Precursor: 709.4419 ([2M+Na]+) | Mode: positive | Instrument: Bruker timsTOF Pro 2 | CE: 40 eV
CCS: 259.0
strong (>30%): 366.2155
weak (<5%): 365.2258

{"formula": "C20H29N3O2"}
